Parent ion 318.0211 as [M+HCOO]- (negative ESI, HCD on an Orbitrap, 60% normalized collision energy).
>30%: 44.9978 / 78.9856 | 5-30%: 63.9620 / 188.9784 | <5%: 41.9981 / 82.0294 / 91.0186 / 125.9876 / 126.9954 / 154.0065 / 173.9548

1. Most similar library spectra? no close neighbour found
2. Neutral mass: 273.0226
3. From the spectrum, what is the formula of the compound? C11H12ClNO3S
4. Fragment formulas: 188.9784 C7H6ClO2S-; 78.9856 CH3O2S-; 63.9620 O2S-
5. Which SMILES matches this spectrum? CS(=O)(=O)c1cc(C(=O)NC2CC2)ccc1Cl
